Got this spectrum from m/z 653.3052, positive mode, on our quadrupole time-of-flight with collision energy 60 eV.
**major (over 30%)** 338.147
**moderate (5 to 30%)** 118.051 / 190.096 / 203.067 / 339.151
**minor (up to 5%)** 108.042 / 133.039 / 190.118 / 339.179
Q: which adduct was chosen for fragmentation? [2M+Na]+. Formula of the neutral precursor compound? C17H21N3O3. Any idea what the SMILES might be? Cc1ccc(OCC(=O)NC2CCOC2c2nccn2C)cc1.
